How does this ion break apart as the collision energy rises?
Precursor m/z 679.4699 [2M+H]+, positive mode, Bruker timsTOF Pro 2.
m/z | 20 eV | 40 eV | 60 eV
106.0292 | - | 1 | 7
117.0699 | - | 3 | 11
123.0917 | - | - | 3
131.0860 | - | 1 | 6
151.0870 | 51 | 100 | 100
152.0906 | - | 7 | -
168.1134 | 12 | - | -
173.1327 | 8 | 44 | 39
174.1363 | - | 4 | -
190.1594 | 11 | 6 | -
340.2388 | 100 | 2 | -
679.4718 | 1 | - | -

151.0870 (C8H11N2O+) becomes the base peak at high energy, while 340.2388 (C21H30N3O+) holds that role at low energy.
1. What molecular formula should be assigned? C21H29N3O
2. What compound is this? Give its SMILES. CN(C)C(=O)c1ccc(CNC2CC(C)(C)CCc3ccccc32)[nH]1
